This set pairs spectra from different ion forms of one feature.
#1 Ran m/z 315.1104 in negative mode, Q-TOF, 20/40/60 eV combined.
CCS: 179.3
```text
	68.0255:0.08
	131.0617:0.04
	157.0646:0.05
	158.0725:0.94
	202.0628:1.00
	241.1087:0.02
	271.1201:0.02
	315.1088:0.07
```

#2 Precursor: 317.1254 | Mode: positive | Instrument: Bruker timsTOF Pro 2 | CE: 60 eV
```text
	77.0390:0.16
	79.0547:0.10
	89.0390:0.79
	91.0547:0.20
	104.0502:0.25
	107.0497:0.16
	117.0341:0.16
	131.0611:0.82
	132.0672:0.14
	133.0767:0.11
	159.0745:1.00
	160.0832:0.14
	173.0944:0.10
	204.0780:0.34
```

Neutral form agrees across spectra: 316.1177 from 315.1104 as [M-H]-; 316.1181 from 317.1254 as [M+H]+.
1. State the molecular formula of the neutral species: C15H16N4O4
2. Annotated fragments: from the [M-H]- precursor, 158.0725 C9H8N3-; 68.0255 C2H2N3-
3. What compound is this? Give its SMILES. Cc1cc(C(=O)N2CCOCC2C(=O)O)ccc1-n1cncn1
4. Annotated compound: 4-[3-methyl-4-(1H-1,2,4-triazol-1-yl)benzoyl]morpholine-3-carboxylic acid
